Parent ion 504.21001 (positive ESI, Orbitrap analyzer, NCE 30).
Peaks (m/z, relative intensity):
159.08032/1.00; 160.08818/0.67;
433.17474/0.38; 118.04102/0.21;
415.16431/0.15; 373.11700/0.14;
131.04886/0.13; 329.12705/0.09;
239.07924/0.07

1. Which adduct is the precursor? [M+H]+
2. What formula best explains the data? C26H28F3N3O4
3. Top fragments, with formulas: 415.16431 C25H23N2O4+; 373.11700 C20H16F3N2O2+; 329.12705 C19H16F3N2+; 239.07924 C12H10F3N2+; 159.08032 C11H11O+; 131.04886 C9H7O+
4. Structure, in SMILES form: CCCC(Oc1cc(C)c(-n2cc(C(F)(F)F)cn2)c(C)c1)c1ccc(C(=O)NCCC(=O)O)cc1
5. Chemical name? glucagon receptor antagonists-4
